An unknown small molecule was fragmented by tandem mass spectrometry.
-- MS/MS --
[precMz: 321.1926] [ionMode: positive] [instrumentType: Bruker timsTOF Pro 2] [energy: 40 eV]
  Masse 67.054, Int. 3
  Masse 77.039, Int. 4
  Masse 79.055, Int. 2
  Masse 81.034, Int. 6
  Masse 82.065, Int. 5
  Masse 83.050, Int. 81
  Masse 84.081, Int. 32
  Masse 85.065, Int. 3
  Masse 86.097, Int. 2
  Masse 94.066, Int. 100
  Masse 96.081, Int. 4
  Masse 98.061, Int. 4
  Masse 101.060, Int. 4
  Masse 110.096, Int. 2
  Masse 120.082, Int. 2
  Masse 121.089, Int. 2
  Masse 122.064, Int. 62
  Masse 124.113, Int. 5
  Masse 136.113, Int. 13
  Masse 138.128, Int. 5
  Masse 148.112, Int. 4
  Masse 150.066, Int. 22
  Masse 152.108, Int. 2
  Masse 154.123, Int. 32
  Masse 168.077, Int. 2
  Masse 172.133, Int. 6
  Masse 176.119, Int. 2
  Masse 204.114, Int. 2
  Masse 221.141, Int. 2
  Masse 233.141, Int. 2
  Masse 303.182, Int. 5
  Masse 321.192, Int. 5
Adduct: [M+H]+
What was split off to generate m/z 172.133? C7H7N3O
From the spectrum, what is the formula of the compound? C16H24N4O3
Top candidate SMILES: CC1(C)CN(C(=O)C2CCCc3[nH]nnc32)CC2(CCOC2)O1
